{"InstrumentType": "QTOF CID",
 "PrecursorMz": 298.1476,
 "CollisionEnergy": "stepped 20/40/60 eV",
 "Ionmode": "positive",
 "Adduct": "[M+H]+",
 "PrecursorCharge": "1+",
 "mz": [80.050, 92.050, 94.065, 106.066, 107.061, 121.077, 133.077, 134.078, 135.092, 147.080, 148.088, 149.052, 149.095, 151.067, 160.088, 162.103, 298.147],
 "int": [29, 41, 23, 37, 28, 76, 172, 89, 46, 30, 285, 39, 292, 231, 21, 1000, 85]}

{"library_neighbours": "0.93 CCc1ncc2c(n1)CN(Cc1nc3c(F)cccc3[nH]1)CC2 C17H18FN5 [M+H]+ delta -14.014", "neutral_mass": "297.1390", "formula": "C16H16FN5", "precursor_ion": "C16H17FN5+", "smiles": "Cc1ncc2c(n1)CN(Cc1nc3c(F)cccc3[nH]1)CC2"}
